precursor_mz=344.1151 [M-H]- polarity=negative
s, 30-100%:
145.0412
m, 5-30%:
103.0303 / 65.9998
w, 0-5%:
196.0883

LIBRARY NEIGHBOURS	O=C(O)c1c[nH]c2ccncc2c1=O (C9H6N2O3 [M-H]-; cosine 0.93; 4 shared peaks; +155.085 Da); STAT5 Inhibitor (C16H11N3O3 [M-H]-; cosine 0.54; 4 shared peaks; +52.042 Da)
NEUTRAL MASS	345.1226
CANDIDATE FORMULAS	C19H15N5O2 (-0.6 ppm), C9H24N5O5PS (-3.5 ppm), C10H22F2N5O2PS (+6.9 ppm); 62 CHNOPSFCl formulas within 10 ppm
FORMULA	C19H15N5O2
GROUPS	amide; benzene ring; pyridine; pyrazole
SMILES	O=C(Nc1ccc(Cn2cccn2)cc1)c1cc(-c2ccncc2)on1
INSTRUMENT	Bruker timsTOF Pro 2
COLLISION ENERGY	stepped 20/40/60 eV
CCS	276.3
